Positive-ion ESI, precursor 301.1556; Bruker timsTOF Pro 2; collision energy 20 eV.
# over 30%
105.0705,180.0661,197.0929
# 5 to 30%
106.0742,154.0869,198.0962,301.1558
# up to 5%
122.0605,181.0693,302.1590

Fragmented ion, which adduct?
[M+H]+
Determine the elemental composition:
C17H20N2O3
Detected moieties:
ester; amide; methoxy; benzene ring
Elucidated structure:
COC(=O)c1c(C)[nH]c(C(=O)NC(C)c2ccccc2)c1C
